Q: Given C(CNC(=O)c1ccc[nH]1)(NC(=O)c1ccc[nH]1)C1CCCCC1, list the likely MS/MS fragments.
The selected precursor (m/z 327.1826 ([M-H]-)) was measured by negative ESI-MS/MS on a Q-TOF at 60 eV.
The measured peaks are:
66.0361:100[C4H4N-] 216.1511:24[C13H18N3-] 109.0408:20[C5H5N2O-] 91.0299:11[C5H3N2-] 234.1628:7[C13H20N3O-] 234.1729:3 105.0465:3[C6H5N2-] 92.0284:2 107.0625:2[C6H7N2-]
CCS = 180.8
